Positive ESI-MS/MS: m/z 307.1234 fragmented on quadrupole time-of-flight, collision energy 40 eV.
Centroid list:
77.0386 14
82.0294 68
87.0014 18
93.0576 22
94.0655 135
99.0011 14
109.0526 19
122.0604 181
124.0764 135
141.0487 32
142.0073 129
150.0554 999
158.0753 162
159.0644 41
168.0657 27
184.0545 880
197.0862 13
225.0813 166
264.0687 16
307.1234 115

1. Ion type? [M+H]+
2. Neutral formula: C14H18N4O2S
3. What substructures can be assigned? amide
4. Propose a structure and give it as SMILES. CC(C)Cc1nnc(NC(=O)c2coc(CC3CC3)n2)s1
